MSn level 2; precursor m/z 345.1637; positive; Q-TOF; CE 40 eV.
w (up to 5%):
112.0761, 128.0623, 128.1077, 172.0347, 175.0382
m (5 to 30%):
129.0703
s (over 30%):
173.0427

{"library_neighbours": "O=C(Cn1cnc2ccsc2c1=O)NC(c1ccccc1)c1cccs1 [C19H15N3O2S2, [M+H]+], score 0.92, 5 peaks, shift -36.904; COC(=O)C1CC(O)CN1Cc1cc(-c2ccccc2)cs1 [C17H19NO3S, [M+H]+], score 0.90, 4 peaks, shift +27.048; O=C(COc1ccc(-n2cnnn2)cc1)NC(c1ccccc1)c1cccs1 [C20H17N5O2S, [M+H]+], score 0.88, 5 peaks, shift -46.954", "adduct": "[M+H]+", "formula": "C19H24N2O2S", "fragments": "173.0427 C11H9S+", "rdbe": "9", "smiles": "CC1CN(CC(=O)NC(c2ccccc2)c2cccs2)CC(C)O1"}
